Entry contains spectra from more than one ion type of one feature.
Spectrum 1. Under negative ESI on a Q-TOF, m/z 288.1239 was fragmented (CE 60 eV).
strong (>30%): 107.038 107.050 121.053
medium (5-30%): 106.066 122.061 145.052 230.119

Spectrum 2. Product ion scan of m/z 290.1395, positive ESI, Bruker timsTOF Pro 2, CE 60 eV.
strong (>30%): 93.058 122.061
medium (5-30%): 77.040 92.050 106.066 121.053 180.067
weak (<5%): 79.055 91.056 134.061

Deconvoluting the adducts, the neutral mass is 289.1312 from 288.1239 as [M-H]-, 289.1322 from 290.1395 as [M+H]+.
- Suggest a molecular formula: C16H19NO4
- Assign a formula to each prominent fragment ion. from the [M+H]+ precursor, 180.067 C9H10NO3+, 122.061 C7H8NO+, 121.053 C7H7NO+, 93.058 C6H7N+, 77.040 C6H5+
- Proper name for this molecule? 2-{4-[2-(cyclopent-2-en-1-yl)acetamido]-3-methylphenoxy}acetic acid
- Resolved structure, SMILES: Cc1cc(OCC(=O)O)ccc1NC(=O)CC1C=CCC1
